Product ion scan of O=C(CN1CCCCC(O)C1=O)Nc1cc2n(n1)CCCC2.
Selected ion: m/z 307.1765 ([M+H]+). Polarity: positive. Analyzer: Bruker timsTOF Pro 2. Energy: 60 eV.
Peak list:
114.092 999
85.066 550
138.103 503
96.082 215
96.056 161
70.066 146
148.088 83
86.097 62
Ion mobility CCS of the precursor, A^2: 176.4
